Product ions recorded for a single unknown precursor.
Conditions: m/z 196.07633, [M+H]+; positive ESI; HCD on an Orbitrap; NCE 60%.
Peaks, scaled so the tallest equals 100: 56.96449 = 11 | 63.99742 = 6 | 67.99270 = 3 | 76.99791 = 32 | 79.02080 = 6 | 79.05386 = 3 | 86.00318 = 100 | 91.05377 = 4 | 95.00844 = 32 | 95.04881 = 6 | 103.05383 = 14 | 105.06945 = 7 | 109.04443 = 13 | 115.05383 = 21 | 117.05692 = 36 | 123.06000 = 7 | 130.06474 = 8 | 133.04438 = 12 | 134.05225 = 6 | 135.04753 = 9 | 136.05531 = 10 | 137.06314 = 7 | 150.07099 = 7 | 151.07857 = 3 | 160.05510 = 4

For [M+H]+ the neutral molecule weighs 196.07633 - 1.0073 = 195.0691.
Formula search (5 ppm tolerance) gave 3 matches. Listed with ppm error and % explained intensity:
C5H11ClFN5 +1.8 ppm, 25%
C10H10FNO2 -2.6 ppm, 74%
C13H9NO +3.3 ppm, 27%
m/z 109.04443 cannot arise from C13H9NO, but from C10H10FNO2 it is readily C7H6F+.
Fragments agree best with C10H10FNO2, which has 6 rings plus double bonds and a -2.6 ppm error.
Product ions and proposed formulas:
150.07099 C9H9FN+, loss of formic acid (or H2O + CO) (CH2O2)
136.05531 C8H7FN+, loss of C2H4O2
135.04753 C8H6FN+, loss of C2H5O2
133.04438 C9H6F+, loss of CH5NO2
130.06474 C9H8N+, loss of CH3FO2
117.05692 C8H7N+, loss of C2H4FO2
115.05383 C9H7+, loss of CH4FNO2
109.04443 C7H6F+, loss of C3H5NO2; fluorobenzyl
103.05383 C8H7+, loss of C2H4FNO2
Match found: C10H10FNO2 / C(=O)(O)c1c(F)ccc2c1CNCC2
